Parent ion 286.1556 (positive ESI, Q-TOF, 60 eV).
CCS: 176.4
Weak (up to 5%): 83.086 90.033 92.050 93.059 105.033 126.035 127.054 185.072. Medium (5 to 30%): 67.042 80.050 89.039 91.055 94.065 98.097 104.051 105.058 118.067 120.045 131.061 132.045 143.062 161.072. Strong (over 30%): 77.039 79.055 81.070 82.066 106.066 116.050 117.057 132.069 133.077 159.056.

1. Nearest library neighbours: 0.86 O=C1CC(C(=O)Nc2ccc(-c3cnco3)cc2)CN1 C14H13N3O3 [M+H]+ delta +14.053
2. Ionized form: [M+H]+
3. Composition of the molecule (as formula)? C16H19N3O2
4. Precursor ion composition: C16H20N3O2+
5. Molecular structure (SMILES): NC1CCCCC1C(=O)Nc1ccc(-c2cnco2)cc1
